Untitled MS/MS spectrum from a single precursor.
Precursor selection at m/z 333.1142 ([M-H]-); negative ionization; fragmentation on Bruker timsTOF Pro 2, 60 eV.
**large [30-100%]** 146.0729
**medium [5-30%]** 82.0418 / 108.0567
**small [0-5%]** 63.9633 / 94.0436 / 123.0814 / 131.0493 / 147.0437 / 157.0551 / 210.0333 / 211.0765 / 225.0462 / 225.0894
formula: C14H18N6O2S
groups: aniline nitrogen; sulfonamide; pyridine; pyrazole
smiles: O=S(=O)(Nc1ccnn1C(C)C)c1cnc2c(c1)c(C)nn2C
name: 1,3-dimethyl-N-[1-(propan-2-yl)-1H-pyrazol-5-yl]-1H-pyrazolo[3,4-b]pyridine-5-sulfonamide
